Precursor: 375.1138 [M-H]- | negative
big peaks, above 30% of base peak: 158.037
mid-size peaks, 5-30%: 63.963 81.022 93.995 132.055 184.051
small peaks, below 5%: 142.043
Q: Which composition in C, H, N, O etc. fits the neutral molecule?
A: C17H20N4O4S
Q: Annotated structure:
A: CNS(=O)(=O)c1ccc(C(=O)Nc2nc3ccccc3n2C(C)(C)C)o1
Q: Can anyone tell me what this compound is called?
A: N-(1-tert-butyl-1H-1,3-benzodiazol-2-yl)-5-(methylsulfamoyl)furan-2-carboxamide
Q: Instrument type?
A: Bruker timsTOF Pro 2
Q: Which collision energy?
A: 60 eV
Q: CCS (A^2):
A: 179.8
